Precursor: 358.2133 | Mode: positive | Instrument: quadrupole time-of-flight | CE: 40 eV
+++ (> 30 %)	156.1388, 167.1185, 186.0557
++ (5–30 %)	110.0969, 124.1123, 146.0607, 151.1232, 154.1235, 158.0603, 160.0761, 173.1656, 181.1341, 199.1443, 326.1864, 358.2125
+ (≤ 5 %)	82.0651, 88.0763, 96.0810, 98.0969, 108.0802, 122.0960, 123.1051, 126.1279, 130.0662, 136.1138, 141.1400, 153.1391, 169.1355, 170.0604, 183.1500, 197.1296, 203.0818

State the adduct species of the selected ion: [M+H]+
Mass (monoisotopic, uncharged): 357.2052
Can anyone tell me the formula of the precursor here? C20H28N3O3+
What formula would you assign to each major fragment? 326.1864 C19H24N3O2+; 186.0557 C11H8NO2+; 167.1185 C9H15N2O+; 160.0761 C10H10NO+; 156.1388 C9H18NO+
What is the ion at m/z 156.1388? C9H18NO+
Neutral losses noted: CH4O (methanol) to 326.1864
Molecular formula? C20H27N3O3
Unsaturation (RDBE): 9
Contained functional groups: amide; methoxy; tertiary amine; benzene ring; pyridine; piperidine
Q: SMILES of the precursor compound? n1(CC(=O)NCC2CCN(CCOC)CC2)ccc(=O)c2ccccc21
Q: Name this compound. N-{[1-(2-methoxyethyl)piperidin-4-yl]methyl}-2-(4-oxo-1,4-dihydroquinolin-1-yl)acetamide
